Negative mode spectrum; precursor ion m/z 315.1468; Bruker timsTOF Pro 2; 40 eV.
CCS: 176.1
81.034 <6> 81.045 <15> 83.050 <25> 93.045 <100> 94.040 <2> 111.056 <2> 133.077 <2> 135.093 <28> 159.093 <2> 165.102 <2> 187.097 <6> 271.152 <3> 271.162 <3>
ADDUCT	[M-H]-
CANDIDATE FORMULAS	C11H23F3N4OS (-1.2 ppm), C16H20N4O3 (+1.7 ppm), C12H25FO8 (+2.3 ppm), C13H27ClF2N2S (-3.4 ppm); 36 CHNOPSFCl formulas within 10 ppm
FORMULA	C16H20N4O3
PRECURSOR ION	C16H19N4O3-
RDBE	9
GROUPS	carboxylic acid, pyridine, pyrazole
SMILES	c1(C2OCCCC2CNc2ncccc2C(=O)O)ccnn1C
